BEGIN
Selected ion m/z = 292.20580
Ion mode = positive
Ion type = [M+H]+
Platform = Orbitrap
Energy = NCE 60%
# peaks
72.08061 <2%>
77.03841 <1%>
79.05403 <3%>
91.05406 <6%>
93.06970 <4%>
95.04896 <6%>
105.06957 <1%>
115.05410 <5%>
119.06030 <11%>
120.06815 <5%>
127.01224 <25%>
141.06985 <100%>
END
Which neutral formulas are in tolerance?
C21H25N (-0.6 ppm), C11H23F2N7 (+0.8 ppm), C13H29N3O2S (+1.6 ppm), C18H26FNO (-4.5 ppm)
Formula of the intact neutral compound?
C21H25N
What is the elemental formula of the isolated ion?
C21H26N+
Please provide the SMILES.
CN(CC=CC#CC(C)(C)C)Cc1cccc2ccccc12
Exam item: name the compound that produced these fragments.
terbinafine
